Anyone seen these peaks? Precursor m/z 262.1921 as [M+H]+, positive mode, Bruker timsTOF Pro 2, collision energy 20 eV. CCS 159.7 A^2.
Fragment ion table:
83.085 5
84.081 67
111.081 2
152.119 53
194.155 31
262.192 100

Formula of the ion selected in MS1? C15H24N3O+
Annotate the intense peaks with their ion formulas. 194.155 C12H20NO+, 152.119 C8H14N3+, 84.081 C5H10N+, 83.085 C6H11+
m/z 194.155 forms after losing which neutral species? C3H4N2
Formula: C15H23N3O
Double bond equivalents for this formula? 6
Any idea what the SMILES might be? O=C(CC1CCCC1)N1CCCC(n2cccn2)C1
